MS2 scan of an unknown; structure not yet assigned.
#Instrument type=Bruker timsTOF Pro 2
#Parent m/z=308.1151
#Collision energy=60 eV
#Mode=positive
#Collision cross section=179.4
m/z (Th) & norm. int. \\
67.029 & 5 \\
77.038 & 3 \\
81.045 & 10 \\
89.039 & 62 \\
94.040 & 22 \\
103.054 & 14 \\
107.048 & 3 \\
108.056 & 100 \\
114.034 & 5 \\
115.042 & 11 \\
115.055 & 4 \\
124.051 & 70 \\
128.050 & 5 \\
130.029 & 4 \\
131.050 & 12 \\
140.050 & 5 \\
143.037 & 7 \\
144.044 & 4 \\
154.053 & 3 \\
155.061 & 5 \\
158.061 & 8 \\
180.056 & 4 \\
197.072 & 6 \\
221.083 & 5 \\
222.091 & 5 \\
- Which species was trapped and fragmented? [M+H]+
- How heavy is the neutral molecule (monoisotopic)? 307.1069
- Formula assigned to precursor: C16H14N5O2+
- Base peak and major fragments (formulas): 180.056 C11H6N3+, 158.061 C10H8NO+, 140.050 C10H6N+, 128.050 C9H6N+, 115.042 C8H5N+, 114.034 C8H4N+, 81.045 C4H5N2+, 67.029 C3H3N2+
- Any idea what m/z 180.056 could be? C11H6N3+
- Loss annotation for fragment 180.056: C5H8N2O2
- Elemental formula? C16H13N5O2
- Annotation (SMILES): Cn1cncc1-c1noc(-c2cc3ccccc3c(=O)n2C)n1
